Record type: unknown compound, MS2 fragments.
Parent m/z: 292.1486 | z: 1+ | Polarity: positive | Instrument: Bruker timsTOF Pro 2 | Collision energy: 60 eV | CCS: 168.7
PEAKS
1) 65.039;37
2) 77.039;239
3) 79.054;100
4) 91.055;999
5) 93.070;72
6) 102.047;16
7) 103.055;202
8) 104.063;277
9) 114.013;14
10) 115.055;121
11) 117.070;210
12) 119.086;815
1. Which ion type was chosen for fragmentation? [M+H]+
2. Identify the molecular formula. C15H21N3OS
3. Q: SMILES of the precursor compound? CCCn1c(CO)nnc1SCc1ccc(C)c(C)c1
